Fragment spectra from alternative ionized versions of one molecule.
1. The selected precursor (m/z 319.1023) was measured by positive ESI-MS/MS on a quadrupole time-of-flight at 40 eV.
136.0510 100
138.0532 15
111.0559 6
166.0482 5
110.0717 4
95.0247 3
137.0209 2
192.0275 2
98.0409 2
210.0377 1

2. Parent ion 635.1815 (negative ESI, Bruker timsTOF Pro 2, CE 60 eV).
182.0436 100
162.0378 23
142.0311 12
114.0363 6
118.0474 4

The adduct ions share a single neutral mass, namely 318.0950 from 319.1023 as [M+H]+, 318.0944 from 635.1815 as [2M-H]-.
What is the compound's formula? C12H13F3N4O3
Major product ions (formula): from the [M+H]+ precursor, 166.0482 C6H7F3NO+, 138.0532 C5H7F3N+, 136.0510 C6H6N3O+, 110.0717 C5H8N3+
Top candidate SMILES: Cc1nccc(NC(=O)N2CC(C(=O)O)C(C(F)(F)F)C2)n1
